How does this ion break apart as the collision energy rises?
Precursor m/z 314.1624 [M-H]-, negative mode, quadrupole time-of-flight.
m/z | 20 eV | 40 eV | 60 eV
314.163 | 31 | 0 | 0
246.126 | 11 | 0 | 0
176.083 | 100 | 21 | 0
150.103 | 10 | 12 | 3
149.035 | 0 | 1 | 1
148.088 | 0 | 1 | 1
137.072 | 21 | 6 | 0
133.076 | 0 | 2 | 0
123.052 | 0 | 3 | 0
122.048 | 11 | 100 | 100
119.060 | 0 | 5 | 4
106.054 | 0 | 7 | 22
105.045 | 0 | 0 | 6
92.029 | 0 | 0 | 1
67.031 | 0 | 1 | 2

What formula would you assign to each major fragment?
246.126 C13H16N3O2-, 176.083 C9H10N3O-, 150.103 C8H12N3-, 137.072 C7H9N2O-, 106.054 C6H6N2-
Empirical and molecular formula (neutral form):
C16H21N5O2
What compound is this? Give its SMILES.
COc1ncc(C)cc1NC(=O)N1CCCCC1c1cn[nH]c1
